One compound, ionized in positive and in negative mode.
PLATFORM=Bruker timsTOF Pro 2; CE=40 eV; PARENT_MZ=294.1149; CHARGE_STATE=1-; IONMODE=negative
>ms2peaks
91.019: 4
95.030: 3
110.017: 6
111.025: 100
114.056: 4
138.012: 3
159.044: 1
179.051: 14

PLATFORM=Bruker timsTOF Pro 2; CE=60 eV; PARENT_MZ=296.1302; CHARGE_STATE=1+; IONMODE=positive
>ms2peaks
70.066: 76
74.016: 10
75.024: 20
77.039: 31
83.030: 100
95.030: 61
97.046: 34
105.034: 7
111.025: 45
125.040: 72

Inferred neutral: 295.1222 from 294.1149 as [M-H]-; 295.1229 from 296.1302 as [M+H]+
1. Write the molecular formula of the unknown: C15H18FNO4
2. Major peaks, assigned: from the [M-H]- precursor, 179.051 C10H8FO2-; 114.056 C5H8NO2-; 111.025 C6H4FO-; 110.017 C6H3FO-; 91.019 C6H3O-
3. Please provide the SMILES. CCC(Oc1ccccc1F)C(=O)N1CCCC1C(=O)O
